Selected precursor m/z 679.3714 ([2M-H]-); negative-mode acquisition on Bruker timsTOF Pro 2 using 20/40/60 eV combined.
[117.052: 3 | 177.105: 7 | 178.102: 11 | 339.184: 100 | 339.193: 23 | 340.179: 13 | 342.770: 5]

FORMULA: C19H24N4O2
FRAGMENTS: 339.184 C19H23N4O2-, 177.105 C10H13N2O-
RDBE: 10
SMILES: Cn1ncc2c1CC(C(=O)N1CCN(c3ccccc3O)CC1)CC2
